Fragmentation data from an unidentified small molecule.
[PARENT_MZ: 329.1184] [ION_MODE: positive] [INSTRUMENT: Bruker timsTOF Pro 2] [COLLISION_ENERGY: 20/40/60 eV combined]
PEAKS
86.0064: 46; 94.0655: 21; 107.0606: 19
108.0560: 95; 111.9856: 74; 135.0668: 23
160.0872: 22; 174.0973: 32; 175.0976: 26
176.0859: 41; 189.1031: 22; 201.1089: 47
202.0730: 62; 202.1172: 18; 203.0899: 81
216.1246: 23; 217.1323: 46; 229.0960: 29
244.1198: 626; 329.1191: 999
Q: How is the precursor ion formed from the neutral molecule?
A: [M+H]+
Q: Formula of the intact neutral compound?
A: C15H16N6OS
Q: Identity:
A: N-[2-(1-methyl-1H-pyrazol-4-yl)-5H,6H,7H,8H-imidazo[1,2-a]pyridin-3-yl]-1,3-thiazole-4-carboxamide
Q: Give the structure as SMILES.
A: Cn1cc(-c2nc3n(c2NC(=O)c2cscn2)CCCC3)cn1
